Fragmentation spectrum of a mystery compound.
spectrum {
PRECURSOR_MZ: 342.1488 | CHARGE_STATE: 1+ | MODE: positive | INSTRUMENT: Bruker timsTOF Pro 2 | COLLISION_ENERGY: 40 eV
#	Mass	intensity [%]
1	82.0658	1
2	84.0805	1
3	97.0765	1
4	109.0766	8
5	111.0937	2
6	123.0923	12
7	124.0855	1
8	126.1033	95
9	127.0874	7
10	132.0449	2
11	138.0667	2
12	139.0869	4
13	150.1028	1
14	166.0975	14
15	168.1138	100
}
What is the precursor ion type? [M+H]+. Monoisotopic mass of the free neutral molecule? 341.1409. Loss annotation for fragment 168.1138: C7H10O3S. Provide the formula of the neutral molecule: C15H23N3O4S. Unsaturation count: 6. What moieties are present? amide, piperidine. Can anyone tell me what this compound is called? 2-(cyclopentanesulfonyl)-1-[3-(5-methyl-1,2,4-oxadiazol-3-yl)piperidin-1-yl]ethan-1-one. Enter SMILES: Cc1nc(C2CCCN(C(=O)CS(=O)(=O)C3CCCC3)C2)no1.
